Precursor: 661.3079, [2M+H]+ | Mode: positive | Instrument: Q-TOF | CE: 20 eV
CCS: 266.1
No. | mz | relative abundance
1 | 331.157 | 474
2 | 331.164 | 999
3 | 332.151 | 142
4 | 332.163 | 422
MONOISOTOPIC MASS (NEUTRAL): 330.1514
Deduce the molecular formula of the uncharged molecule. C17H22N4OS
